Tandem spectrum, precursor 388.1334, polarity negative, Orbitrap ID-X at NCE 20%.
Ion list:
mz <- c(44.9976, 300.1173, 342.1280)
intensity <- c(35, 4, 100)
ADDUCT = [M+HCOO]-
FORMULA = C18H21N3O2S
SMILES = C1CN(C(C)=O)CCC1C(=O)NCc1ccnc(-c2cccs2)c1
